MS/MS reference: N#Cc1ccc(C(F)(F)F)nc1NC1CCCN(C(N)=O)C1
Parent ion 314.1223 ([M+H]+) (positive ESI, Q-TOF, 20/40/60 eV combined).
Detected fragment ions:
moderate	153.0265 171.0169 [C7H2F3N2+] 180.0370 [C8H4F2N3+] 314.1226 [C13H15F3N5O+]
intense	200.0435 [C8H5F3N3+] 226.0591 [C10H7F3N3+] 254.0903 [C12H11F3N3+] 297.0962 [C13H12F3N4O+]
CCS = 165.7
